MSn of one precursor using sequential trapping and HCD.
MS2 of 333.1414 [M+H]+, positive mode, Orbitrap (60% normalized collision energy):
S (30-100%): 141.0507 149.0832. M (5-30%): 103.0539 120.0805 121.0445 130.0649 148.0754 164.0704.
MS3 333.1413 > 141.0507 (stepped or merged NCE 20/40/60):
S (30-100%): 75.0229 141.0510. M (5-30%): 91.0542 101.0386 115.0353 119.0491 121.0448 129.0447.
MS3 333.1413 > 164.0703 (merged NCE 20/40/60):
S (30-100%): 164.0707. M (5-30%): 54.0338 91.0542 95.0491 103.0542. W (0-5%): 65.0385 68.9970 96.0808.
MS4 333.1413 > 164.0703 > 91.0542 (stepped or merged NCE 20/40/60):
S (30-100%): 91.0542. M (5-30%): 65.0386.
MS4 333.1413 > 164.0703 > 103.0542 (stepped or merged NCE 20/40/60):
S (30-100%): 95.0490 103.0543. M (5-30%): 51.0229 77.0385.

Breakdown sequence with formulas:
C18H19F2N2O2+ -(C10H12N2O2)-> C8H7F2+
C18H19F2N2O2+ -(C9H9F2N)-> C9H10NO2+ -(C2H3NO2)-> C7H7+
C18H19F2N2O2+ -(C9H9F2N)-> C9H10NO2+ -(CH3NO2)-> C8H7+
Formula	C18H18F2N2O2
Smiles	C(Cc1cccc(F)c1F)NC(=O)c1cc(=O)[nH]c2c1CCCC2
